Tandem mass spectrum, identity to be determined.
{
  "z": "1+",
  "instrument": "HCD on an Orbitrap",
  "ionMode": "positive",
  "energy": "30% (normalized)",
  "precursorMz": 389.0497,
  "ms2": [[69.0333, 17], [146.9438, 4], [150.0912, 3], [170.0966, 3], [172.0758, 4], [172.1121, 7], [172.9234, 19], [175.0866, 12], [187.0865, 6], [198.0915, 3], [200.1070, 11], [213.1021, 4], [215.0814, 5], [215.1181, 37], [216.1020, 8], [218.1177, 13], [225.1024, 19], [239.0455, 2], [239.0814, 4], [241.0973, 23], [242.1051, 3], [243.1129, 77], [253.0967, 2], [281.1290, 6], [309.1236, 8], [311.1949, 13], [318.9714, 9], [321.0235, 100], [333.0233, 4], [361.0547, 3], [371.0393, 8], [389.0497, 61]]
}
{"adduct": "[M+H]+", "formula": "C18H17BrN2O3", "rdbe": "11", "smiles": "O=C(Nc1ccc2c(c1)N(C(=O)C1CC1)CCC2)c1ccc(Br)o1"}
